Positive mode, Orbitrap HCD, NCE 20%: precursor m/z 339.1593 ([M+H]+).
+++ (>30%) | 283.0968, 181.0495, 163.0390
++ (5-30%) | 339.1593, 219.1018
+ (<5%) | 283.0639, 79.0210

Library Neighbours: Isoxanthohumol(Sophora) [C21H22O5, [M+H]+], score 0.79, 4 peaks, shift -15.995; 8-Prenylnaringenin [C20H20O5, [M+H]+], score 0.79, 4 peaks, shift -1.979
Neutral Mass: 338.1518
Formula: C21H22O4
Fragments: 283.0968 C17H15O4+; 219.1018 C13H15O3+; 163.0390 C9H7O3+
Neutral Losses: C4H8 (butene) to 283.0968
Class: Phenylpropanoids and polyketides > Linear 1,3-diarylpropanoids
Smiles: COc1ccc(C(=O)C=Cc2ccc(O)cc2)c(O)c1CC=C(C)C
Name: 4-Hydroxyderricin
